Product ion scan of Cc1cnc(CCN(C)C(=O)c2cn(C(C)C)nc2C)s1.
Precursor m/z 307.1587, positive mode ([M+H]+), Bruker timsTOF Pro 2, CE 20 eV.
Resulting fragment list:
109.040 6 C5H5N2O+
126.038 24 C6H8NS+
151.087 100 C8H11N2O+
182.129 22 C9H16N3O+
307.159 16 C15H23N4OS+
